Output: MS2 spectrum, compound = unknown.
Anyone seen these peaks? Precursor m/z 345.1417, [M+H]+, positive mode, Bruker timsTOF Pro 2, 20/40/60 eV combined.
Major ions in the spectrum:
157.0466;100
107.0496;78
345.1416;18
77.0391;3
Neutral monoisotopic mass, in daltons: 344.1336. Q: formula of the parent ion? C19H19F2N2O2+. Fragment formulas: 157.0466 C8H7F2O+, 107.0496 C7H7O+, 77.0391 C6H5+. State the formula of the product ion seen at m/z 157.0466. C8H7F2O+. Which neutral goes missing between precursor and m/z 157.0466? C11H12N2O. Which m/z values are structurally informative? 107.0496 = hydroxybenzyl; 77.0391 = phenyl. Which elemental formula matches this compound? C19H18F2N2O2. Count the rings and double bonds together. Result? 11. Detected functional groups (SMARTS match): urea; benzene ring; alkyne. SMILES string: CN(Cc1ccc(OC(F)F)cc1)C(=O)NCC#Cc1ccccc1.
